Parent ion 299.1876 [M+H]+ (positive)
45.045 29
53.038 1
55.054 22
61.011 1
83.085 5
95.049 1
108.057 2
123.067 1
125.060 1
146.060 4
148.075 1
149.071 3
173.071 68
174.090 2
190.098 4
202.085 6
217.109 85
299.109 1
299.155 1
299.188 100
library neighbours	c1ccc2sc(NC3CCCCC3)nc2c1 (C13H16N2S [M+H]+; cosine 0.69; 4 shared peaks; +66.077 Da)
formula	C17H22N4O
smiles	COc1ccc(Nc2cc(NC3CCCCC3)ncn2)cc1
name	VUT-MK142
instrument	Orbitrap ID-X
collision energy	NCE 20/45/60 merged
